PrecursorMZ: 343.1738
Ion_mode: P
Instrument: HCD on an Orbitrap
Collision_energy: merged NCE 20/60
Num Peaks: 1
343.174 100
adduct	[M+Na]+
formula	C16H24N4O3
smiles	CCNC(=O)CN1CCCN(C(=O)c2cccn(C)c2=O)CC1
name	N-ethyl-2-[4-(1-methyl-2-oxo-1,2-dihydropyridine-3-carbonyl)-1,4-diazepan-1-yl]acetamide
